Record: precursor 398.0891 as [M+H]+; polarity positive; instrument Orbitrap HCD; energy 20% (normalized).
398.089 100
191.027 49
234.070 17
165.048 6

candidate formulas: C16H14F3N5O2S (-0.5 ppm), C18H12FN5O5 (-1.1 ppm), C15H12N9O3P (+4.4 ppm); 90 CHNOPSFCl formulas within 5 ppm
formula: C16H14F3N5O2S
precursor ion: C16H15F3N5O2S+
fragments: 234.070 C11H12N3OS+; 191.027 C9H7N2OS+; 165.048 C8H9N2S+
smiles: Cn1nc(-c2cccs2)cc1C(=O)NCCn1nc(C(F)(F)F)ccc1=O
